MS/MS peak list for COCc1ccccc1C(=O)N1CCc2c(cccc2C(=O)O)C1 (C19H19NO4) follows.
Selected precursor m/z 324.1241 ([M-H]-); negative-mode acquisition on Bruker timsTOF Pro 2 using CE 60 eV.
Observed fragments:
# MID-SIZE PEAKS, 5-30%
101.039 [C8H5-] 102.034 [C7H4N-] 103.055 [C8H7-] 116.050 [C8H6N-] 130.041 [C9H6O-] 130.066 [C9H8N-] 131.049 [C9H7O-] 143.050 [C10H7O-] 144.045 [C9H6NO-] 217.088 218.098 [C16H12N-] 229.092 230.098 [C17H12N-] 234.094 245.085
# BIG PEAKS, 30-100%
91.055 [C7H7-] 115.053 131.037 132.047 [C8H6NO-] 133.065 [C9H9O-]
CCS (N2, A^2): 182.2
